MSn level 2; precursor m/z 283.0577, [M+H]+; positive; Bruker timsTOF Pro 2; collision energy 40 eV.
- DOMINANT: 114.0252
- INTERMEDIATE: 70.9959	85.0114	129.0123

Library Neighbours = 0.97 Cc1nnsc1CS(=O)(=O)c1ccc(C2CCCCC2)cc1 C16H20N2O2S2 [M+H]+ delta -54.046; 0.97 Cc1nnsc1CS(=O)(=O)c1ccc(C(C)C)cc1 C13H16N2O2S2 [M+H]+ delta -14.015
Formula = C12H14N2O2S2
Precursor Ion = C12H15N2O2S2+
Fragments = 114.0252 C4H6N2S+
Smiles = Cc1ccc(S(=O)(=O)Cc2snnc2C)cc1C
